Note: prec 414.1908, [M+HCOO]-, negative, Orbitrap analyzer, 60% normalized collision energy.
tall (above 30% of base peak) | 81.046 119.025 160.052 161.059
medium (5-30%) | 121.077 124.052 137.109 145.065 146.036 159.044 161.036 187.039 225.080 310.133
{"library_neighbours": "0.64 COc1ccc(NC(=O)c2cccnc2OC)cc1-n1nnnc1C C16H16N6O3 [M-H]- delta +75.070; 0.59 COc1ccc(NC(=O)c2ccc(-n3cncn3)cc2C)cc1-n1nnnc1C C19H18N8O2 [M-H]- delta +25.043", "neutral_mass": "369.1913", "formula": "C18H23N7O2", "rdbe": "11", "groups": "amide, methoxy, benzene ring, pyrazole", "smiles": "COc1ccc(NC(=O)c2cnn(C(C)(C)C)c2C)cc1-n1nnnc1C"}
